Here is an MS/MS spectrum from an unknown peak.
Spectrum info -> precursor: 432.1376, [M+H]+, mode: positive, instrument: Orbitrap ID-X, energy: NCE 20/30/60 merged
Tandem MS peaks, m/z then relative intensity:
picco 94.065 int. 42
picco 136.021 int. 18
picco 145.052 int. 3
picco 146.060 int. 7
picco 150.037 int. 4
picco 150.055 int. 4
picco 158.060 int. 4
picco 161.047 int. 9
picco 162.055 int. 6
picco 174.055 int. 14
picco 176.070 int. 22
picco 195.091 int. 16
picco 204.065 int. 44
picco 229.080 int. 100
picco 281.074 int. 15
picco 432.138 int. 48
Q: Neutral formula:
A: C24H21N3O3S
Q: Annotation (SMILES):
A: COc1ccccc1NC(=O)CC1SC(=Nc2ccccc2)N(c2ccccc2)C1=O
